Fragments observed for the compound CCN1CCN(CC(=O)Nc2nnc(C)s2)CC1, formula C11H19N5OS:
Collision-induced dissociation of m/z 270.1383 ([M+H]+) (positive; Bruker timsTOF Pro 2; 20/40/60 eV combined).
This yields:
WEAK (0-5%): 70.0663 [C4H8N+] / 97.0768 [C5H9N2+] / 112.1007 [C6H12N2+]. MEDIUM (5-30%): 84.0820 [C5H10N+] / 98.0847 [C5H10N2+] / 155.1188 [C8H15N2O+]. STRONG (30-100%): 127.1239 [C7H15N2+] / 270.1392 [C11H20N5OS+].
Collision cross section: 162.2
